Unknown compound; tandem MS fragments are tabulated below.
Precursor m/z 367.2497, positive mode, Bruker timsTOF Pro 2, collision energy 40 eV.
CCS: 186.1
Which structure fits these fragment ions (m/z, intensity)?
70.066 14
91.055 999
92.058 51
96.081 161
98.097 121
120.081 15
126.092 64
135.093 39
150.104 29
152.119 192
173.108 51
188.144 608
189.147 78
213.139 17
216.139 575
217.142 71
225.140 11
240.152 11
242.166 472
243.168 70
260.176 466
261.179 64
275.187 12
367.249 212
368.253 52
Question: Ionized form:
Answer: [M+H]+
Question: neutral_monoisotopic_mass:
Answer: 366.2420
Question: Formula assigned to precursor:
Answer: C22H31N4O+
Question: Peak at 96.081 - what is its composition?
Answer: C6H10N+
Question: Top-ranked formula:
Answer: C22H30N4O
Question: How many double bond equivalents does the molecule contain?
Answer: 10
Question: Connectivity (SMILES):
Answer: CC1(C(=O)N2CCCC(c3ccn[nH]3)C2)CCN(Cc2ccccc2)CC1
Question: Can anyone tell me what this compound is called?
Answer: 1-benzyl-4-methyl-4-[3-(1H-pyrazol-5-yl)piperidine-1-carbonyl]piperidine
